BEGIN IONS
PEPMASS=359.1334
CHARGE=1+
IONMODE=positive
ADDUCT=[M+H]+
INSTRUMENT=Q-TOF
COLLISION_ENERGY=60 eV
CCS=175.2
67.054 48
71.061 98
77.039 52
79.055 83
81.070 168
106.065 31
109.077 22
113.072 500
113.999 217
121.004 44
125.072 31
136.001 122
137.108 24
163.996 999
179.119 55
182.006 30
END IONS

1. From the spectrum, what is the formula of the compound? C15H17F3N4O3
2. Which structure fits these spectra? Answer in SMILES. CCc1nnc(CC2CCC(NC(=O)c3ncoc3C(F)(F)F)C2)o1
